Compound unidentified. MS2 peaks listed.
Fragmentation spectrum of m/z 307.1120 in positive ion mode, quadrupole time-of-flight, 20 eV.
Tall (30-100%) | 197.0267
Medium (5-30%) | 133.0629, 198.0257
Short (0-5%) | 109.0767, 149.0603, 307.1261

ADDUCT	[M+H]+
FORMULA	C15H18N2O3S
NAME	1-(3,4-dihydro-2H-1-benzopyran-6-sulfonyl)-3-methylpyrrolidine-3-carbonitrile
SMILES	CC1(C#N)CCN(S(=O)(=O)c2ccc3c(c2)CCCO3)C1
